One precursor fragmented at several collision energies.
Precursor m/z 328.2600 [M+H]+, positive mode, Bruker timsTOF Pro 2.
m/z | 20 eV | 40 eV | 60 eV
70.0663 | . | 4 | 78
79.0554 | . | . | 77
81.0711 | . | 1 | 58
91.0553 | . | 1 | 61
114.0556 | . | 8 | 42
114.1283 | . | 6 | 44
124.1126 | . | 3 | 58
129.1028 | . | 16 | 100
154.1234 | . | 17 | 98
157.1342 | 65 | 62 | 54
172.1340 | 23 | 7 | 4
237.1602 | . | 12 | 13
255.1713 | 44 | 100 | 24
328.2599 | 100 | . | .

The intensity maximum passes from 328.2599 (C17H34N3O3+) at low energy to 129.1028 (C6H13N2O+) at high energy.
FRAGMENTS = 255.1713 C13H23N2O3+, 237.1602 C13H21N2O2+, 172.1340 C9H18NO2+, 157.1342 C8H17N2O+, 154.1234 C9H16NO+, 129.1028 C6H13N2O+, 124.1126 C8H14N+, 114.1283 C7H16N+
FORMULA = C17H33N3O3
SMILES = CCN(CC)C(C)CNC(=O)N1CCCC1C1COCCC1O
